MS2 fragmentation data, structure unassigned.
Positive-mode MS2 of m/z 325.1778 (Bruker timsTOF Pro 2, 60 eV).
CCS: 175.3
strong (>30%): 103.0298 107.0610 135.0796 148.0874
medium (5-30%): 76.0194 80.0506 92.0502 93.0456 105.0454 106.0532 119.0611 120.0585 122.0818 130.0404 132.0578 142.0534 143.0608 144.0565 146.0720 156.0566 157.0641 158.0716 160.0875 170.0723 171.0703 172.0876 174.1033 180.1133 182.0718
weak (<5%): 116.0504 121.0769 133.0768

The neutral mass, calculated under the [M+H]+ assumption, is 325.1778 - 1.0073 = 324.1705 Da.
Formula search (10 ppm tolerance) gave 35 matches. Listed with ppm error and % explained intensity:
C14H21FN6O2 -1.5 ppm, 93%
C17H20N6O +2.0 ppm, 94%
C15H25N4O2P -3.1 ppm, 91%
C14H24N6OS -8.4 ppm, 88%
We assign C17H20N6O, which fits the MS/MS peaks best (+2.0 ppm; RDBE = 11).
Major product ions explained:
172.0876 C10H10N3+, loss of C7H11N3O
170.0723 C10H8N3+, loss of C7H13N3O
148.0874 C8H10N3+, loss of C9H11N3O
146.0720 C8H8N3+, loss of C9H13N3O
144.0565 C8H6N3+, loss of C9H15N3O
119.0611 C7H7N2+, loss of C10H14N4O
107.0610 C6H7N2+, loss of C11H14N4O
106.0532 C6H6N2+, loss of C11H15N4O
103.0298 C6H3N2+, loss of C11H18N4O
Substructure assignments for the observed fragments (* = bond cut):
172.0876 *CCN(CC*)c1cccc(C#N)n1
170.0723 *CCN(CC*)c1cccc(C#N)n1
107.0610 *Cc1nc(*)cc(C)n1
106.0532 *Cc1nc(*)cc(C)n1
The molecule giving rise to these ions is COCc1nc(C)cc(N2CCN(c3cccc(C#N)n3)CC2)n1 (C17H20N6O).
